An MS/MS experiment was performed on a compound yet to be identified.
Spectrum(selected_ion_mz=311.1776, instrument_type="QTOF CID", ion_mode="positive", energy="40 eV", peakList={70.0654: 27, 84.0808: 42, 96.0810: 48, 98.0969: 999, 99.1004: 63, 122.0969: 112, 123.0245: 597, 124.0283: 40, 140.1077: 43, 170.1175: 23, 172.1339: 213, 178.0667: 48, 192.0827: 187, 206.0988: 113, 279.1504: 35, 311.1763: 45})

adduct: [M+H]+
diagnostic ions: 84.0808 = tetrahydropyridinium (piperidine type)
formula: C16H23FN2O3
smiles: COCC(O)CN1CCC(NC(=O)c2ccccc2F)CC1
